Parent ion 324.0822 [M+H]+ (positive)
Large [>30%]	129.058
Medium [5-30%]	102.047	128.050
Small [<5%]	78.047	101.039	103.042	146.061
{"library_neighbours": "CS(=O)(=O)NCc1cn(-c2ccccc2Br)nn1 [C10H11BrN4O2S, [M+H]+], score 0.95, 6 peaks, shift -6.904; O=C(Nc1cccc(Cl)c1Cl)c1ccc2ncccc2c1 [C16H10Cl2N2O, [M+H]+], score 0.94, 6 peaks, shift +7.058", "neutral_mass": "323.0740", "formula": "C14H14FN3O3S", "smiles": "NC(=O)C1CC(F)CN1S(=O)(=O)c1cccc2ncccc12", "instrument": "Bruker timsTOF Pro 2", "collision_energy": "60 eV", "ccs": "167.8"}
